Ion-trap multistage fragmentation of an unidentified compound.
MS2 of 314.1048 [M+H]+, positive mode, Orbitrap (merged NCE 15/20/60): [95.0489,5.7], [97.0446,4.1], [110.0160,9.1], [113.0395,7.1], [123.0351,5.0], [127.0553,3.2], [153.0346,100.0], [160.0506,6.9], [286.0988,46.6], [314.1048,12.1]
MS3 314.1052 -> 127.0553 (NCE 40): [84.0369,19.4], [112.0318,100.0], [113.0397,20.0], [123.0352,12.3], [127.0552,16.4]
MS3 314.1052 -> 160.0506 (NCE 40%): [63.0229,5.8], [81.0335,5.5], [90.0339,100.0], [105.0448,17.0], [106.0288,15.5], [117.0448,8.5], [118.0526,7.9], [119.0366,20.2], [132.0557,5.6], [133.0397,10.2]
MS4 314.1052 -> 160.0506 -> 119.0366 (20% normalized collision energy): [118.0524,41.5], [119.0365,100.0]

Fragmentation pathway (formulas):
C15H13FN5O2+ -(C8H5N5O)-> C7H8FO+
Question: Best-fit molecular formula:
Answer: C15H12FN5O2
Question: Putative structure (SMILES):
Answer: O=C(Nc1cccc(-c2nn[nH]n2)c1)c1ccc(OC)cc1F
